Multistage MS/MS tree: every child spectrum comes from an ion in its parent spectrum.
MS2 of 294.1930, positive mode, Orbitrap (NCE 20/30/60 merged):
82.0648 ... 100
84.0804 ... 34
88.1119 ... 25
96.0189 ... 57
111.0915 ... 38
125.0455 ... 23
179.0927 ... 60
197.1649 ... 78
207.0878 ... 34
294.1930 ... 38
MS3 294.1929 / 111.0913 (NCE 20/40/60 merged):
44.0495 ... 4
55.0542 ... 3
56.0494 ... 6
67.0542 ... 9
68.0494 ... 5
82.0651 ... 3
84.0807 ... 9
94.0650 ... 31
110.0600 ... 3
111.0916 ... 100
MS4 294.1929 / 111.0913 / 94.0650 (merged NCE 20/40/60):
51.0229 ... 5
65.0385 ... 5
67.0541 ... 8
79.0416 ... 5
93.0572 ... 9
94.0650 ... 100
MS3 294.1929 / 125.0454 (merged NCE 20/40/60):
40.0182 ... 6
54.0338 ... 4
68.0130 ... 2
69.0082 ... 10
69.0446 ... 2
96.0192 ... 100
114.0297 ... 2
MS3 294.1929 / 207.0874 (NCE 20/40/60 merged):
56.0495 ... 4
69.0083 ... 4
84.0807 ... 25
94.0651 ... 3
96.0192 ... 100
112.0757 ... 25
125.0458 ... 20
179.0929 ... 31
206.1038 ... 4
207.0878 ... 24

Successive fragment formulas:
C14H24N5O2+, minus C8H13N3O2 gives C6H11N2+, minus H3N gives C6H8N+
C14H24N5O2+, minus C10H19NO gives C4H5N4O+
C14H24N5O2+, minus C5H13N gives C9H11N4O2+
Q: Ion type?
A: [M+H]+
Q: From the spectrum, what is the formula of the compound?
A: C14H23N5O2
Q: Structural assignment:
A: CC(C)C(C)NC(=O)C1CCN(C(=O)c2cn[nH]n2)CC1
